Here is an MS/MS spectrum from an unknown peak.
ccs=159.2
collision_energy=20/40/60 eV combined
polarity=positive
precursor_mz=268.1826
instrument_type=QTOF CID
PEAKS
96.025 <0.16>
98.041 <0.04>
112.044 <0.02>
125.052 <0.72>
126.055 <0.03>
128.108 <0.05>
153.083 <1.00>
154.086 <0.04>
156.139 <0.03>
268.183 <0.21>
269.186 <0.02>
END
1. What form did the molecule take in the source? [M+H]+
2. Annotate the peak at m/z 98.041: C5H5FN+
3. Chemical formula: C14H22FN3O
4. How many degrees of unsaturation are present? 5
5. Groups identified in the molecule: tertiary amine, aniline nitrogen, pyridine, morpholine, aryl fluoride
6. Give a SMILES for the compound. CC1CN(CCCNc2ccc(F)cn2)CC(C)O1
